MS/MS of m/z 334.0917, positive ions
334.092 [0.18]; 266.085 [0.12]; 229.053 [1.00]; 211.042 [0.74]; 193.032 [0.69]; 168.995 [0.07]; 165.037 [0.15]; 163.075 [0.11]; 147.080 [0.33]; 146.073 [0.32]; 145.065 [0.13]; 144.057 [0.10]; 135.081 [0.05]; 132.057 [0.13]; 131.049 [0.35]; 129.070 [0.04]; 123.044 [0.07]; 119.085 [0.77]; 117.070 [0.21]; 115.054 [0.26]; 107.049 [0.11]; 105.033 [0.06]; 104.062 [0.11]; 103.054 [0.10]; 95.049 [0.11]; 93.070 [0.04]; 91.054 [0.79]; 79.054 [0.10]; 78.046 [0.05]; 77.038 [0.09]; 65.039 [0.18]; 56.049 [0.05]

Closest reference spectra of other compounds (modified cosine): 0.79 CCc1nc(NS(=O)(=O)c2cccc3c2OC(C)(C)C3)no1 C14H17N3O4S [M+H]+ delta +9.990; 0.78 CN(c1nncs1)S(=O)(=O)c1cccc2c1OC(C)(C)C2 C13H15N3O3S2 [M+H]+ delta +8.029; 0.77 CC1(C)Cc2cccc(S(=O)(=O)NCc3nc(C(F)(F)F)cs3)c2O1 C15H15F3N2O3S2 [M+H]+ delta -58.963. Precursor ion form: [M+H]+. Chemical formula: C14H17F2NO4S. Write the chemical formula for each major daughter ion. 211.042 C10H11O3S+; 193.032 C10H9O2S+; 147.080 C10H11O+; 146.073 C10H10O+; 131.049 C9H7O+; 119.085 C9H11+; 115.054 C9H7+; 91.054 C7H7+. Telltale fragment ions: 91.054 = benzyl/tropylium. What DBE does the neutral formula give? 6. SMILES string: FC(F)OC1CN(S(=O)(=O)c2cccc3c2OC(C)(C)C3)C1. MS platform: Orbitrap ID-X, MSn scans merged into one pseudo-MS2. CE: NCE 20/30/40/60 merged.
